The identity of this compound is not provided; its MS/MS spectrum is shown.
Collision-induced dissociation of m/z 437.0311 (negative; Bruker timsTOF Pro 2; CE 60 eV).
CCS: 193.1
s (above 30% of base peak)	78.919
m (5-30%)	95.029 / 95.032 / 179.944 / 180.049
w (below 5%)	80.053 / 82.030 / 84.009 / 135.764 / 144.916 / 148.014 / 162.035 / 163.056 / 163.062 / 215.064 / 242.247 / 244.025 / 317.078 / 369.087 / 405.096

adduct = [M-H]-
neutral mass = 438.0391
precursor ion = C19H16BrF2N2O3-
fragments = 179.944 C7H3BrN-; 95.029 C6H4F-; 84.009 C3H2NO2-; 82.030 C4H4NO-; 78.919 Br-
diagnostic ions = 78.919 = bromide
formula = C19H17BrF2N2O3
rdbe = 11
groups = amide, alcohol, benzene ring, pyrrolidine, aryl fluoride, aryl bromide
smiles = c1cc(C(=O)N2CC(O)CC2C(=O)NCc2cc(Br)ccc2F)ccc1F
name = N-[(5-bromo-2-fluorophenyl)methyl]-1-(4-fluorobenzoyl)-4-hydroxypyrrolidine-2-carboxamide
